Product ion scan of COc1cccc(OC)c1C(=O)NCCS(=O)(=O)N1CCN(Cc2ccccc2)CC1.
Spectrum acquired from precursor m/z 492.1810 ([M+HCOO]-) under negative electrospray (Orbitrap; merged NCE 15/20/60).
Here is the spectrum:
44.9976	100
63.9619	17
64.9696	25
239.0846	32
446.1759	29
